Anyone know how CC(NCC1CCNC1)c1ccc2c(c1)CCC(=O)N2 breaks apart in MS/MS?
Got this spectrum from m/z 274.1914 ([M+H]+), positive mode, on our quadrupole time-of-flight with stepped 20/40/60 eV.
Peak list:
<mz>101.1083</mz><i>4</i> (C5H13N2+);<mz>117.0578</mz><i>4</i> (C8H7N+);<mz>118.0657</mz><i>6</i> (C8H8N+);<mz>128.0504</mz><i>2</i> (C9H6N+);<mz>129.0705</mz><i>2</i> (C10H9+)
<mz>130.0662</mz><i>4</i> (C9H8N+);<mz>131.0733</mz><i>4</i> (C9H9N+);<mz>132.0813</mz><i>7</i> (C9H10N+);<mz>144.0820</mz><i>3</i> (C10H10N+);<mz>146.0605</mz><i>3</i> (C9H8NO+)
<mz>146.0969</mz><i>6</i> (C10H12N+);<mz>174.0919</mz><i>100</i> (C11H12NO+)
